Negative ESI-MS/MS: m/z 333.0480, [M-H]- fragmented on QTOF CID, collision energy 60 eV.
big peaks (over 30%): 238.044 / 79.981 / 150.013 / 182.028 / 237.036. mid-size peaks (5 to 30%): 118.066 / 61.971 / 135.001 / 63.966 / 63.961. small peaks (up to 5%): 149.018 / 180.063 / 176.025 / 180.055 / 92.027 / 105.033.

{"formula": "C14H14N4O2S2", "name": "3-[1-({thieno[3,2-d]pyrimidin-4-yl}amino)ethyl]benzene-1-sulfonamide", "smiles": "c1(C(C)Nc2ncnc3ccsc23)cccc(S(N)(=O)=O)c1"}
